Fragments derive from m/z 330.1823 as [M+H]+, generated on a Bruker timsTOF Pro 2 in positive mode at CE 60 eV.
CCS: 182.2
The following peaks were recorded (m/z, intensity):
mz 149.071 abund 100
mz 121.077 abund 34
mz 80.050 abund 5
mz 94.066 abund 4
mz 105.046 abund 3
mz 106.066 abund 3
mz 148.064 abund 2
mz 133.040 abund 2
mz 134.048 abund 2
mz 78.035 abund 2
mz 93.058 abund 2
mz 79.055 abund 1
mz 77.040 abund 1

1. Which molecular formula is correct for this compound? C18H23N3O3
2. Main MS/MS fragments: 149.071 C8H9N2O+, 121.077 C7H9N2+, 94.066 C6H8N+
3. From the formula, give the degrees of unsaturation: 9
4. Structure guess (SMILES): CCc1ccc(C2COCCN2C(=O)Nc2ccc(C)nc2C)o1
